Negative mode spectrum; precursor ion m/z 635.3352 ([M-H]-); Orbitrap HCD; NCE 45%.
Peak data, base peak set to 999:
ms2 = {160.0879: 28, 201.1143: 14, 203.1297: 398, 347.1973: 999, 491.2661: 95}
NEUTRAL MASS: 636.3437
PRECURSOR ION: C38H39N10-
FRAGMENTS: 491.2661 C29H31N8-; 347.1973 C20H23N6-
FORMULA: C38H40N10
RDBE: 24
GROUPS: tertiary amine, benzene ring, imidazole
SMILES: c12ccc(C)cc1[nH]c(CN(CCN(Cc1nc3ccc(C)cc3[nH]1)Cc1nc3ccc(C)cc3[nH]1)Cc1nc3ccc(C)cc3[nH]1)n2
